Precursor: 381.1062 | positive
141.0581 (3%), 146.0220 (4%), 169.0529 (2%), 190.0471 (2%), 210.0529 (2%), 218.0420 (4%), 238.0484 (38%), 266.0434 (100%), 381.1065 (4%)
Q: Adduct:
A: [M+H]+
Q: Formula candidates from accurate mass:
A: C18H15F3N2O4 (+1.4 ppm), C12H19F2N6O2PS (-1.7 ppm), C12H17F5N2O6 (-4.6 ppm); 166 CHNOPSFCl formulas within 10 ppm
Q: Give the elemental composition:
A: C18H15F3N2O4
Q: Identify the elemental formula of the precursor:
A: C18H16F3N2O4+
Q: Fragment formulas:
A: 266.0434 C13H7F3NO2+; 238.0484 C12H7F3NO+; 146.0220 C6H3F3N+
Q: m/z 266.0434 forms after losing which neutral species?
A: C5H9NO2
Q: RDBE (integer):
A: 11
Q: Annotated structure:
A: O=C(O)C1CCCN1C(=O)c1ccc(Oc2ccc(C(F)(F)F)cn2)cc1
Q: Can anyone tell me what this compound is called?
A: 1-(4-{[5-(trifluoromethyl)pyridin-2-yl]oxy}benzoyl)pyrrolidine-2-carboxylic acid
Q: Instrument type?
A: Bruker timsTOF Pro 2
Q: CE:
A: 20/40/60 eV combined
Q: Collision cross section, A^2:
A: 190.7
